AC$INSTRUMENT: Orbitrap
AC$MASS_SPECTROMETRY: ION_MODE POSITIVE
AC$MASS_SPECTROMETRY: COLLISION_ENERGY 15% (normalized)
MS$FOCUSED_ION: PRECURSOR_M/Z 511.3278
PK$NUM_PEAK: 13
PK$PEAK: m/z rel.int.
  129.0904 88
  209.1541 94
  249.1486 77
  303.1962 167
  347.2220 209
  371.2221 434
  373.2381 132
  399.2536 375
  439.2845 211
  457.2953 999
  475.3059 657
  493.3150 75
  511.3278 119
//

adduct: [M+H]+
formula: C28H46O8
fragments: 475.3059 C28H43O6+, 457.2953 C28H41O5+, 439.2845 C28H39O4+, 399.2536 C25H35O4+, 373.2381 C23H33O4+, 371.2221 C23H31O4+, 347.2220 C21H31O4+, 303.1962 C19H27O3+
np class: Terpenoids > Steroids > Ecdysteroids
groups: ketone, alcohol, steroid-type tetracycle
smiles: CC(CC(O)C(C)(O)C1CCC2(O)C3=CC(=O)C4CC(O)C(O)CC4(C)C3CCC12C)C(C)(O)CO
reported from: Chenopodium quinoa
